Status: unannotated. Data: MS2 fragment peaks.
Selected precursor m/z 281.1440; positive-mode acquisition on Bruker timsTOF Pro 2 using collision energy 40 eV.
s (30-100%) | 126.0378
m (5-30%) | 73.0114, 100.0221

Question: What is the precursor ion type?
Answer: [M+H]+
Question: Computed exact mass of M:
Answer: 280.1358
Question: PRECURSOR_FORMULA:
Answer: C13H21N4OS+
Question: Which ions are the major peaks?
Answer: 126.0378 C6H8NS+, 100.0221 C4H6NS+
Question: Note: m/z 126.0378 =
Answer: C6H8NS+
Question: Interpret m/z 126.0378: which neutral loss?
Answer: C7H13N3O
Question: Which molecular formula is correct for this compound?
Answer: C13H20N4OS
Question: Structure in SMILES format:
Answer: Cc1csc(C(C)NCc2nc(C(C)(C)C)no2)n1
Question: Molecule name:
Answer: [(3-tert-butyl-1,2,4-oxadiazol-5-yl)methyl][1-(4-methyl-1,3-thiazol-2-yl)ethyl]amine
